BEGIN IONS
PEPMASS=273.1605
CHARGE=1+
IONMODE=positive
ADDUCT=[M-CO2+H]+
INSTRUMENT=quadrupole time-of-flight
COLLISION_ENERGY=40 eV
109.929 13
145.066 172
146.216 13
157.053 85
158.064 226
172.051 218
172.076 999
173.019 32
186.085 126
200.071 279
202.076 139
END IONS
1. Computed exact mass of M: 316.1423
2. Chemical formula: C17H20N2O4
3. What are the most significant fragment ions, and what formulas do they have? 202.076 C11H10N2O2+, 200.071 C12H10NO2+, 172.076 C11H10NO+
4. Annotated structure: COc1ccc2cc(C(=O)NC(C(=O)O)C(C)C)c(C)nc2c1
5. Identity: (2R)-2-[(7-methoxy-2-methylquinolin-3-yl)formamido]-3-methylbutanoic acid
